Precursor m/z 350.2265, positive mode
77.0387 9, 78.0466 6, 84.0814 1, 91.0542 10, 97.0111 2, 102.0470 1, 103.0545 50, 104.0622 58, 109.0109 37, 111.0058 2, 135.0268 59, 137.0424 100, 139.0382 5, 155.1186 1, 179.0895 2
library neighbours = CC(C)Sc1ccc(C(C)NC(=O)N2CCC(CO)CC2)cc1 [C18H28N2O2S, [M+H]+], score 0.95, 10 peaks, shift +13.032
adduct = [M+H]+
candidate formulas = C19H31N3OS (+1.3 ppm), C18H33ClFNO2 (+2.4 ppm), C14H26F3N7 (-2.7 ppm), C21H32ClNO (+5.7 ppm), C11H27F4N7O (-6.0 ppm); 21 CHNOPSFCl formulas within 10 ppm
formula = C19H31N3OS
fragments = 137.0424 C8H9S+, 135.0268 C8H7S+, 104.0622 C8H8+
diagnostic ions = 91.0542 = benzyl/tropylium; 77.0387 = phenyl
rdbe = 6
groups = tertiary amine; urea; thioether; benzene ring; pyrrolidine
smiles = CC(C)Sc1ccc(C(C)NC(=O)N2CCC(CN(C)C)C2)cc1
instrument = Bruker timsTOF Pro 2
collision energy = 60 eV
ccs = 186.1
